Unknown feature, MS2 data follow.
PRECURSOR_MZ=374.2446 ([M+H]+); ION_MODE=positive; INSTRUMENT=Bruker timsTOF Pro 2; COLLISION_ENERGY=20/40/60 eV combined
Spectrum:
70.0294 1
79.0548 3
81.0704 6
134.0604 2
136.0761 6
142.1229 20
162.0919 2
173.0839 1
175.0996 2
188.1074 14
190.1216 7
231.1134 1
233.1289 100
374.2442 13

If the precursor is [M+H]+, then M = 374.2446 - 1.0073 = 373.2373 Da.
Of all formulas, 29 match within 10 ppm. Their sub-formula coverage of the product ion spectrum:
C14H31N9OS +0.3 ppm, 89%
C21H31N3O3 +2.1 ppm, 94%
C11H29F2N9O3 +3.2 ppm, 82%
Top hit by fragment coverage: C21H31N3O3 [+2.1 ppm, RDBE 8]
Product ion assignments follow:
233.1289 C13H17N2O2+, loss of C8H15NO
190.1216 C12H16NO+, loss of C9H16N2O2
188.1074 C12H14NO+, loss of C9H18N2O2
142.1229 C8H16NO+, loss of C13H16N2O2
136.0761 C8H10NO+, loss of C13H22N2O2
81.0704 C6H9+, loss of C15H23N3O3
Fragment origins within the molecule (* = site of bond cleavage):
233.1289 *C(=O)NCC1CCN(c2cccc(OC)c2)C1
190.1216 *CC1CCN(c2cccc(OC)c2)C1
188.1074 *CC1CCN(c2cccc(OC)c2)C1
142.1229 *N1CCOCC2(CCC2)C1
Pretty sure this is COc1cccc(N2CCC(CNC(=O)N3CCOCC4(CCC4)C3)C2)c1 - formula checks out as C21H31N3O3.
